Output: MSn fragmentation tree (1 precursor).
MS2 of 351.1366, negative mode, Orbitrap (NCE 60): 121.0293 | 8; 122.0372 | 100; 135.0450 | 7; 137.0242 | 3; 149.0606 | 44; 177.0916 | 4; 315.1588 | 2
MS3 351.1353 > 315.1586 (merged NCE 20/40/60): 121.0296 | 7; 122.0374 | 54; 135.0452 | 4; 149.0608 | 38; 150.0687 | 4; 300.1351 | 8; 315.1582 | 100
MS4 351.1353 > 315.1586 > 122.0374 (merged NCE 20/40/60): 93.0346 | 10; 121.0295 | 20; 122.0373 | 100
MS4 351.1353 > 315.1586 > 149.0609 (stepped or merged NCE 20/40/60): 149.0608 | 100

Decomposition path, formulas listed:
C19H24ClO4- -(ClH)-> C19H23O4- -(C12H17O2)-> C7H6O2-
C19H24ClO4- -(ClH)-> C19H23O4- -(C10H14O2)-> C9H9O2-
1. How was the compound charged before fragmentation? [M+Cl]-
2. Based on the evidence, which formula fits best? C19H24O4
3. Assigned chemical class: Lignans, neolignans and related compounds / Dibenzylbutane lignans
4. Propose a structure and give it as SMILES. COc1cc(CC(C)C(C)Cc2ccc(O)c(O)c2)ccc1O
